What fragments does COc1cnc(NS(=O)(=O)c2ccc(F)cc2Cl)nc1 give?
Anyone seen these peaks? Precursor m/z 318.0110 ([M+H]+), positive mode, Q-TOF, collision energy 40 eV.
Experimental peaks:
tall: 82.041	110.036	125.060
medium: 109.028	124.051	128.991 [C6H3ClF+]	144.986	156.998	209.015	217.066	237.010	252.034
